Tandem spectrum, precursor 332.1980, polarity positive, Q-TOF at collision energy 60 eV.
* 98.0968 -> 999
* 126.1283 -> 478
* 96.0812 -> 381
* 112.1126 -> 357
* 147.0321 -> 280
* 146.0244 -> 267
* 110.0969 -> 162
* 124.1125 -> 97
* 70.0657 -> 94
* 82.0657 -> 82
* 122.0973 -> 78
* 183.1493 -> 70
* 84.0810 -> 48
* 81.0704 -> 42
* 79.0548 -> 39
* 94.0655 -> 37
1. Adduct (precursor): [M+H]+
2. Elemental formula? C18H25N3O3
3. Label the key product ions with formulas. 147.0321 C8H5NO2+; 146.0244 C8H4NO2+; 126.1283 C8H16N+; 124.1125 C8H14N+; 112.1126 C7H14N+; 110.0969 C7H12N+; 98.0968 C6H12N+; 96.0812 C6H10N+
4. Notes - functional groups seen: amide; methoxy; tertiary amine; nitrile; benzene ring; piperidine
5. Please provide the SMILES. COc1cc(C#N)ccc1OCC(=O)NCCC1CCN(C)CC1
